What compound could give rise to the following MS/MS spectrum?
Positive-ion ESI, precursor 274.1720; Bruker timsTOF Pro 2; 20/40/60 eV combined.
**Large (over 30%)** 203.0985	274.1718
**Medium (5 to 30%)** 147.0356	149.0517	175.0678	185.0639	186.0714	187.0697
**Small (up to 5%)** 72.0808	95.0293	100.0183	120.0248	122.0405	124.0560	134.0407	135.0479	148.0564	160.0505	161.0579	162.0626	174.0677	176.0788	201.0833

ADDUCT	[M+H]+
FORMULA	C16H20FN3
SMILES	N#Cc1cc(F)ccc1N1CCC(N2CCCC2)CC1
